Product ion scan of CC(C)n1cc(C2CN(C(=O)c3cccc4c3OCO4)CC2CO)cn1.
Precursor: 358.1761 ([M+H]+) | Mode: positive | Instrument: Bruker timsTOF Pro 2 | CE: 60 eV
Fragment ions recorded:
Intense (over 30%) at m/z 149.024 [C8H5O3+].
Moderate (5 to 30%) at m/z 65.039 [C5H5+],121.029 [C7H5O2+].
Faint (up to 5%) at m/z 80.050 [C5H6N+],81.045 [C4H5N2+],93.033 [C6H5O+],106.066 [C7H8N+],107.061 [C6H7N2+],121.076 [C7H9N2+],133.076 [C8H9N2+].
